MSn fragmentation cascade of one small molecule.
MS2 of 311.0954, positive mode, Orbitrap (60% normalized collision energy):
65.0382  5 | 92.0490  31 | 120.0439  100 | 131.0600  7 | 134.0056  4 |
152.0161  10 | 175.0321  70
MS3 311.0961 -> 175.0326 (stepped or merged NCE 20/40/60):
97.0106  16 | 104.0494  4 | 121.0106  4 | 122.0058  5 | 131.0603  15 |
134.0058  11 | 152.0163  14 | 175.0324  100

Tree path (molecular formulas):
C16H15N4OS+ -(C7H8N2O)-> C9H7N2S+
1. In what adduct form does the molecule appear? [M+H]+
2. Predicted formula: C16H14N4OS
3. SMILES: O=C(Cc1cccnc1)NCc1nccnc1-c1ccsc1
